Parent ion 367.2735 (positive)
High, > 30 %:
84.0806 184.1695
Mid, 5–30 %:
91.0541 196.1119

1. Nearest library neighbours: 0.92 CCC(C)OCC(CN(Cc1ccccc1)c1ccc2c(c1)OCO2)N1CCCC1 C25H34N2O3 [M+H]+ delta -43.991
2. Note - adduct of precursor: [M+H]+
3. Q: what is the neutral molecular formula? C24H34N2O
4. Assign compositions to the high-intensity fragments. 196.1119 C14H14N+; 184.1695 C11H22NO+; 91.0541 C7H7+; 84.0806 C5H10N+
5. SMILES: CC(C)COCC(CN(Cc1ccccc1)c1ccccc1)N1CCCC1
6. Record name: bepridil
7. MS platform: Orbitrap ID-X
8. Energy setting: 30% (normalized)
